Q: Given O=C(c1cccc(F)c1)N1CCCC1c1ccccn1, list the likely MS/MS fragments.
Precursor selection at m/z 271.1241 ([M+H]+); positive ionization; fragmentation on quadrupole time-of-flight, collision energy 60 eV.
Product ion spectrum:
high (above 30% of base peak)	95.030 [C6H4F+] / 117.058 [C8H7N+]
mid (5-30%)	74.016 / 75.024 / 123.027 / 130.066 [C9H8N+]
low (below 5%)	89.039 / 90.047 / 132.081 [C9H10N+]
